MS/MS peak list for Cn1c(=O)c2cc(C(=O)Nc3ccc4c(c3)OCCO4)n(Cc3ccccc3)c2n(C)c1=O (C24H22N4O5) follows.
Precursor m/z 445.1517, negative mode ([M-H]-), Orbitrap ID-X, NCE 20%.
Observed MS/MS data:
MZ         RA         label
--------------------------------
211.087    0.37
268.108    0.09       C15H14N3O2-
388.131    0.03       C22H18N3O4-
445.151    1.00       C24H21N4O5-
